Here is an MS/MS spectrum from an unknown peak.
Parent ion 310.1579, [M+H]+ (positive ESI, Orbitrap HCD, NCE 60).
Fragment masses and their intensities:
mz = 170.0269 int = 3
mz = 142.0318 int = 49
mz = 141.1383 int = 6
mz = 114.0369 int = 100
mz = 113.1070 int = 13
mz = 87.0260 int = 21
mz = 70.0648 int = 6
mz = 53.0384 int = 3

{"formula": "C15H23N3O2S", "groups": "amide; tertiary amine; pyrrolidine; thiazole", "smiles": "C1CCN(C2CCN(C(=O)Cn3c(C)c(C)sc3=O)C2)C1"}
